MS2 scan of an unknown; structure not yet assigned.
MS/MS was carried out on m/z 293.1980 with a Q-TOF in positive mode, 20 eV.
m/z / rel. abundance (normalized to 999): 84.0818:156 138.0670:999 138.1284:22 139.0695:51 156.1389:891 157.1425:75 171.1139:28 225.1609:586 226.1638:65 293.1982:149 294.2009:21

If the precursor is [M+H]+, then M = 293.1980 - 1.0073 = 292.1907 Da.
With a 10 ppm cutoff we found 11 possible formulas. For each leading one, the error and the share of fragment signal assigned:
C15H24N4O2 +2.7 ppm, 93%
C13H29N2O3P -2.9 ppm, 72%
C10H25ClN8 +5.7 ppm, 92%
In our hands C15H24N4O2 and C10H25ClN8 covered the product ions equally; we went with C15H24N4O2 (+2.7 ppm, RDBE 6).
Given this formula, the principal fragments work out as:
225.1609 C12H21N2O2+, loss of C3H4N2
156.1389 C9H18NO+, loss of C6H7N3O
138.0670 C6H8N3O+, loss of C9H17NO
84.0818 C5H10N+, loss of C10H15N3O2; tetrahydropyridinium (piperidine type)
Assigned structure N(CCn1cccn1)C(=O)N1CCC(OCC2CC2)CC1; molecular formula C15H24N4O2.
Positional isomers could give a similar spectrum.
